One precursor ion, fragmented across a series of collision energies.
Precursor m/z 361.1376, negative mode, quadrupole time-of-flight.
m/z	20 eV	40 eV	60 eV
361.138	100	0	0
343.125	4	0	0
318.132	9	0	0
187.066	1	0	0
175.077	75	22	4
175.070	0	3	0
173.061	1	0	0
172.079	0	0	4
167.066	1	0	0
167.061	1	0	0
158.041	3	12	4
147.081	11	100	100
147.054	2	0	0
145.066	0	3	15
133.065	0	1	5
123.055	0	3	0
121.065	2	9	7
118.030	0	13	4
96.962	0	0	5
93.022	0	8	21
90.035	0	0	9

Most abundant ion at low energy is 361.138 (C19H19F2N2O3-); at high energy it is 147.081 (C10H11O-).
adduct: [M-H]-
fragments: 175.077 C11H11O2-, 147.081 C10H11O-, 145.066 C10H9O-, 118.030 C7H4NO-, 93.022 C5H3NO-
formula: C19H20F2N2O3
smiles: Cc1cc2c(cc1C)OC(C(=O)NCc1ccnc(OCC(F)F)c1)C2
name: N-{[2-(2,2-difluoroethoxy)pyridin-4-yl]methyl}-5,6-dimethyl-2,3-dihydro-1-benzofuran-2-carboxamide
